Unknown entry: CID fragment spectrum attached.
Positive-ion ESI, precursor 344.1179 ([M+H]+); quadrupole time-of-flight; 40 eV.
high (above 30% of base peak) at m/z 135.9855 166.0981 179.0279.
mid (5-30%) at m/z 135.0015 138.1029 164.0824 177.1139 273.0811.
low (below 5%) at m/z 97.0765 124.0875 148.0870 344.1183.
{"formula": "C16H17N5O2S", "name": "2-{2-[2-(dimethylamino)pyrimidin-4-yl]morpholine-4-carbonyl}thiophene-3-carbonitrile", "smiles": "CN(C)c1nccc(C2CN(C(=O)c3sccc3C#N)CCO2)n1"}
